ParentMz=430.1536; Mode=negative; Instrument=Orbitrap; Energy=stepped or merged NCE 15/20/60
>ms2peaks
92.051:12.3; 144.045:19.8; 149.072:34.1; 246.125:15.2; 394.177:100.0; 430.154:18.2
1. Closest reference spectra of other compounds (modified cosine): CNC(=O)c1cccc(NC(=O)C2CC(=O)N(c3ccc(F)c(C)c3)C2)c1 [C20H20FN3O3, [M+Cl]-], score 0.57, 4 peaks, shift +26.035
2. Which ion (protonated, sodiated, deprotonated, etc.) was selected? [M+Cl]-
3. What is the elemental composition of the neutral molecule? C22H25N3O4
4. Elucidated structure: CCOc1ccccc1C(=O)N1CCCC1C(=O)Nc1cccc(C(=O)NC)c1
